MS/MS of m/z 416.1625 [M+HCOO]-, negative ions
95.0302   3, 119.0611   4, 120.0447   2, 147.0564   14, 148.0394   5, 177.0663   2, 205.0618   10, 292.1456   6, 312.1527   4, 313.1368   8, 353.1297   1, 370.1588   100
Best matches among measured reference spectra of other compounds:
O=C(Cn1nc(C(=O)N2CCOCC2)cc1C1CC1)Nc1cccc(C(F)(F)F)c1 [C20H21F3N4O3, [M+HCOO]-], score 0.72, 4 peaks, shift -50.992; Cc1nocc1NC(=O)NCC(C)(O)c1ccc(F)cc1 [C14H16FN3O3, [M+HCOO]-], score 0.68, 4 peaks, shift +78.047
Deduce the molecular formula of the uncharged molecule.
C20H22FN3O3
What's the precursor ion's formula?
C21H23FN3O5-
Can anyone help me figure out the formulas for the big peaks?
370.1588 C20H21FN3O3-; 313.1368 C18H18FN2O2-; 312.1527 C18H19FN3O-; 292.1456 C18H18N3O-; 205.0618 C10H9N2O3-; 148.0394 C8H6NO2-; 147.0564 C8H7N2O-; 119.0611 C7H7N2-
Losses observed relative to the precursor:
CH2O2 (formic acid from the adduct) to 370.1588
Sum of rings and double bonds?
11
Structural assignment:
NC(=O)COc1cccc(CNC(=O)N2CCCC2c2cccc(F)c2)c1
Instrument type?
Bruker timsTOF Pro 2
CE:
stepped 20/40/60 eV
CCS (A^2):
195.4
